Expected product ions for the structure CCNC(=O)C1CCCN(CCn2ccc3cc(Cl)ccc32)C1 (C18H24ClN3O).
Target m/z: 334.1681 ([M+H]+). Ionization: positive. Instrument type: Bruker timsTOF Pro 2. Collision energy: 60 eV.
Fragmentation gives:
82.0661 [11] / 96.0814 [10] / 110.0970 [28] / 115.0549 [14] / 116.0620 [8] / 126.0921 [7] / 130.0657 [8] / 142.0660 [13] / 143.0736 [100] / 145.0886 [10] / 164.0269 [7] / 178.0425 [41]
CCS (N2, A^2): 177.4
